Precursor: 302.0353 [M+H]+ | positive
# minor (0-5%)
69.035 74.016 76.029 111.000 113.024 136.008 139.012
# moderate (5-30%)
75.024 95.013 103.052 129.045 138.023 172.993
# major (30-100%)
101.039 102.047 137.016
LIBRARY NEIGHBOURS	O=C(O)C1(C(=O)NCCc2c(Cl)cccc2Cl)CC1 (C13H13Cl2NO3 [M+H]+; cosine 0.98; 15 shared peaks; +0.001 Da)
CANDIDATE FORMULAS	C9H14ClF2N3S2 (-1.8 ppm), C13H13Cl2NO3 (+2.6 ppm), C16H9ClFNO2 (-8.5 ppm); 60 CHNOPSFCl formulas within 10 ppm
FORMULA	C13H13Cl2NO3
FRAGMENTS	172.993 C8H7Cl2+, 137.016 C8H6Cl+, 111.000 C6H4Cl+, 102.047 C8H6+, 101.039 C8H5+, 95.013 C5H3O2+, 75.024 C6H3+
SMILES	O=C(O)C1(C(=O)NCCc2ccc(Cl)cc2Cl)CC1
INSTRUMENT	Bruker timsTOF Pro 2
COLLISION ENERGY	60 eV
CCS	164.3
